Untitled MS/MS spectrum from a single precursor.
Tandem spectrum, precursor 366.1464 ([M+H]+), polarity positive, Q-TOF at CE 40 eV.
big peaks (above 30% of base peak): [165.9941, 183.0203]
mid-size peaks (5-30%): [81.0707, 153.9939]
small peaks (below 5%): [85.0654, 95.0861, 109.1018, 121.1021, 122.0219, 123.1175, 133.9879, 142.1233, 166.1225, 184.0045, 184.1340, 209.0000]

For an [M+H]+ ion, the uncharged species has mass 366.1464 - 1.0073 = 365.1391 Da.
86 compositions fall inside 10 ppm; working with C15H22F3N3O2S (+1.8 ppm; RDBE 5).
Observed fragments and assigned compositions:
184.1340 C10H18NO2+, loss of C5H5F3N2S
183.0203 C5H6F3N2S+, loss of C10H17NO2
165.9941 C5H3F3NS+, loss of C10H20N2O2
153.9939 C4H3F3NS+, loss of C11H20N2O2
81.0707 C6H9+, loss of C9H14F3N3O2S
All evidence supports C15H22F3N3O2S with the connectivity s1cc(C(F)(F)F)nc1CNC(=O)NCC1CCCOC1C(C)C.
